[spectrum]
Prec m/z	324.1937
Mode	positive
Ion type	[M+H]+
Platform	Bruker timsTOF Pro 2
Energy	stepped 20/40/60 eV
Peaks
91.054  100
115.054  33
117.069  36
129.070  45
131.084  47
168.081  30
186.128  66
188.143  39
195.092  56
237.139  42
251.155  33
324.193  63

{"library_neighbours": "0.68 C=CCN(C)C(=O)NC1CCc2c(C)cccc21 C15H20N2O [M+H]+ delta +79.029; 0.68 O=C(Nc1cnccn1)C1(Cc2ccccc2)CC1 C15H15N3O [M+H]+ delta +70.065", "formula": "C17H21N7", "precursor_ion": "C17H22N7+", "smiles": "CN1CCCC(CNc2ccc3nnnn3n2)C1c1ccccc1", "name": "N-{[(2S,3R)-1-methyl-2-phenylpiperidin-3-yl]methyl}-[1,2,3,4]tetrazolo[1,5-b]pyridazin-6-amine"}
